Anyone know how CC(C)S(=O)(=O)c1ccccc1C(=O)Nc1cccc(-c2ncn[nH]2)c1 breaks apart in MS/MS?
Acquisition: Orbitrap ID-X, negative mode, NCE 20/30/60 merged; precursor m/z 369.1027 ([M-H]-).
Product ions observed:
BIG PEAKS [> 30 %]	159.0669 [C8H7N4-]
MID-SIZE PEAKS [5–30 %]	185.0461 [C9H5N4O-] / 63.9619 [O2S-] / 263.0933 [C15H11N4O-]
SMALL PEAKS [≤ 5 %]	369.1022 [C18H17N4O3S-] / 141.0010 [C6H5O2S-]
